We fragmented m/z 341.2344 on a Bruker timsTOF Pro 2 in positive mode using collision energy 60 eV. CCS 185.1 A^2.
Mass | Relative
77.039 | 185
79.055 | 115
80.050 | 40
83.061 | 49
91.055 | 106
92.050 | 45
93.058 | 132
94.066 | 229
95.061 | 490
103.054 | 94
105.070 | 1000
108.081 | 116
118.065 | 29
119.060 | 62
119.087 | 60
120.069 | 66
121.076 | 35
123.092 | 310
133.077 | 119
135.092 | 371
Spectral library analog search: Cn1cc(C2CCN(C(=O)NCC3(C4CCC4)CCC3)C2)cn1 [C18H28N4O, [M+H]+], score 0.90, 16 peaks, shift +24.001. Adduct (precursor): [M+H]+. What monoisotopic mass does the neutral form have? 340.2263. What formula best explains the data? C20H28N4O. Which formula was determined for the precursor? C20H29N4O+. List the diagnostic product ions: 77.039 = phenyl. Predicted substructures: urea; benzene ring; pyrrolidine; pyrazole. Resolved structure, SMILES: Cc1ccc(C(C)(C)CNC(=O)N2CCC(c3cnn(C)c3)C2)cc1.
